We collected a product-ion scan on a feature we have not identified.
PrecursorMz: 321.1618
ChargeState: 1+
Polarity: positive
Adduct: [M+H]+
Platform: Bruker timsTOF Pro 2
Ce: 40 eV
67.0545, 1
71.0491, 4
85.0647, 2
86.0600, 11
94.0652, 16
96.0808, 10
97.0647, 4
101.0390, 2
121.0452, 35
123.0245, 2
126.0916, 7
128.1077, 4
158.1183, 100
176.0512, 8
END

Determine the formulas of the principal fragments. 158.1183 C8H16NO2+, 94.0652 C6H8N+, 86.0600 C4H8NO+. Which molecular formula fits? C17H21FN2O3. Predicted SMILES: O(C)C1CC(COC)N(Cc2ncc(-c3ccccc3F)o2)C1.
